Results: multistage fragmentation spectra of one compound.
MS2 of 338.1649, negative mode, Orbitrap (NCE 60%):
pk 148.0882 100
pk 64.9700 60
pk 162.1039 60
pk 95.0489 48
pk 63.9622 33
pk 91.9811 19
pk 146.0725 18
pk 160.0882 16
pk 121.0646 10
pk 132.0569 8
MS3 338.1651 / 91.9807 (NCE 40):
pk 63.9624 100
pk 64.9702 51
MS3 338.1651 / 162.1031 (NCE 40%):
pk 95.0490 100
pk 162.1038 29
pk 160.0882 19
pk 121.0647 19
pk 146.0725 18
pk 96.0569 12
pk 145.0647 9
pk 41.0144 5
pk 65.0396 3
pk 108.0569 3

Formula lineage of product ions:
C15H24N5O2S-, minus C14H22N4 gives CH2NO2S-
C15H24N5O2S-, minus C6H12N2O2S gives C9H12N3-
- In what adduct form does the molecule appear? [M-H]-
- Molecular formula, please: C15H25N5O2S
- 2D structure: Cc1nc(C2CN(S(=O)(=O)N3CCCCC3)CC2C2CC2)n[nH]1
